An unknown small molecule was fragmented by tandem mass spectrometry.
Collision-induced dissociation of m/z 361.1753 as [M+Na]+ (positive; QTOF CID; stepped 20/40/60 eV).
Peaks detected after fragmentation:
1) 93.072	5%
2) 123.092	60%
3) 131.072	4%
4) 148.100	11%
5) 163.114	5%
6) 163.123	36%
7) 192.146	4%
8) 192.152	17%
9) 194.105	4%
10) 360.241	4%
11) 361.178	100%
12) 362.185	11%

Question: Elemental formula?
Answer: C18H22N6O
Question: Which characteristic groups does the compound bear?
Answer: tertiary amine; pyridine; pyrrolidine; pyrazole
Question: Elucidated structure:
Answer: Cc1nn(C)c(C)c1C1CCCN1Cc1nc(-c2ccccn2)no1
